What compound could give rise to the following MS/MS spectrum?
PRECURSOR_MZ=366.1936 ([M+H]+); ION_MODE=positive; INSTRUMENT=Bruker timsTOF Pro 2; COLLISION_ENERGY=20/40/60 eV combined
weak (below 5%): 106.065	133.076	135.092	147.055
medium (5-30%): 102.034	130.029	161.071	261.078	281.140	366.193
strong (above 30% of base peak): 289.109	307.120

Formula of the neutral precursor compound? C20H23N5O2. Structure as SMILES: C1CC(CNC(=O)c2ccc(C#N)cc2)Cc2c(C(=O)NC(C)C)cnn21.
